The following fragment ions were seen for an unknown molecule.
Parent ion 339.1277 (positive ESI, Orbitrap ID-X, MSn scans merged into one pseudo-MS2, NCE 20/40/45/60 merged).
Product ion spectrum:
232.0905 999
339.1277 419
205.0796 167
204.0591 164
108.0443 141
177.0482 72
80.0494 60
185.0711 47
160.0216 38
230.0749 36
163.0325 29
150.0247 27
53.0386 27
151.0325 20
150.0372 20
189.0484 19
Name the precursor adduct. [M+H]+
Molecular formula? C18H18N4OS
Predicted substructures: pyridine, thiophene, pyrimidine
Give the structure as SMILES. c1cnc2c(c1)CN(c1ncnc3sc4c(c13)CCCC4)CCO2
